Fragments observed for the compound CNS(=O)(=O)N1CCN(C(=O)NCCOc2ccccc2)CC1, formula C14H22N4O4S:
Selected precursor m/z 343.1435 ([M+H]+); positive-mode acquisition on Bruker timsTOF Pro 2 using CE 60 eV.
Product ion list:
> 70.0659 4
> 77.0390 3
> 83.0611 10
> 84.0685 3
> 85.0765 14
> 87.0559 3
> 87.0923 100
> 91.0550 3
> 113.0714 6
> 149.0385 4
> 156.1134 10
